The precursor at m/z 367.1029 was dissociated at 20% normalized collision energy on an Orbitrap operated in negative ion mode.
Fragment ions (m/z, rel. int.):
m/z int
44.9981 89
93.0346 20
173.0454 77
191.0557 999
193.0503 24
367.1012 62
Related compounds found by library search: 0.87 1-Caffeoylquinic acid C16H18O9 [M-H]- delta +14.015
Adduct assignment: [M-H]-
Candidate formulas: C10H23ClF2N4O4S (+1.4 ppm), C17H20O9 (-1.5 ppm), C13H25ClN4O2S2 (-1.5 ppm), C21H21ClN2S (-3.3 ppm); 61 CHNOPSFCl formulas within 5 ppm
Neutral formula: C17H20O9
Which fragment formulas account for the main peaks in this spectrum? 191.0557 C7H11O6-, 173.0454 C7H9O5-, 44.9981 CHO2-
What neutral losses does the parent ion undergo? C10H8O3 (a feruloyl unit) to 191.0557
Which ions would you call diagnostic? 191.0557 = quinate
Ontology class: Organic oxygen compounds > Organooxygen compounds > Alcohols and polyols
Metabolite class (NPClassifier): Shikimates and Phenylpropanoids > Phenylpropanoids (C6-C3) > Cinnamic acids and derivatives
functional_groups: carboxylic acid; ester; phenol; alcohol; methoxy; benzene ring
Which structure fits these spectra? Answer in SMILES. COc1cc(C=CC(=O)OC2CC(O)(C(=O)O)CC(O)C2O)ccc1O
Where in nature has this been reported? Coffea canephora, Artemisia annua, Prunus cerasus, among others
